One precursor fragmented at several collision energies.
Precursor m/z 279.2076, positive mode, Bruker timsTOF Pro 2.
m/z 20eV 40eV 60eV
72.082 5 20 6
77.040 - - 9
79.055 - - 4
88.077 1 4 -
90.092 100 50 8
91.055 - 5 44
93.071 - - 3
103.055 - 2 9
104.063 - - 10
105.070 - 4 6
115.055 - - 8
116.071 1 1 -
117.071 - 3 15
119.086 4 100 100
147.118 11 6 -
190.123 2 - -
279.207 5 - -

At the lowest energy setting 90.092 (C4H12NO+) is the base peak; at the highest, 119.086 (C9H11+) is.
{"adduct": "[M+H]+", "formula": "C16H26N2O2", "smiles": "CCN(CCO)C(=O)NC(C)Cc1ccc(C)cc1C"}
